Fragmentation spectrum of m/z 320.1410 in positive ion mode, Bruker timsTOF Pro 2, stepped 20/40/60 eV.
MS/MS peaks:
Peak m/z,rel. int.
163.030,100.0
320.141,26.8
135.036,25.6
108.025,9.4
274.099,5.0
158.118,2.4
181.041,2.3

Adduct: [M+H]+
Formula: C16H18FN3O3
Smiles: O=C(OCC)C1CCCN(C(=O)c2c(F)ccc3[nH]cnc23)C1
